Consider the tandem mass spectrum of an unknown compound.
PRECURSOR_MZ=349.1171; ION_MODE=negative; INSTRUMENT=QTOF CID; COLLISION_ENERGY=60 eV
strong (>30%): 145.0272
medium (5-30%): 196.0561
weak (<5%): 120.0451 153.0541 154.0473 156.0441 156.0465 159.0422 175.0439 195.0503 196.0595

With [M-H]- as the ion type, we get M = 349.1171 + 1.0073 = 350.1244.
Accurate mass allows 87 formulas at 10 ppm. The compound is C18H17F3N2O2 (+0.5 ppm, 10 rings plus double bonds).
Which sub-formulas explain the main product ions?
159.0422 C8H6F3-, loss of C10H10N2O2
145.0272 C7H4F3-, loss of C11H12N2O2
120.0451 C7H6NO-, loss of C11H10F3NO
Spectrum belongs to 3-(phenylformamido)-N-{[3-(trifluoromethyl)phenyl]methyl}propanamide (C18H17F3N2O2); structure given as O=C(CCNC(=O)c1ccccc1)NCc1cccc(C(F)(F)F)c1.
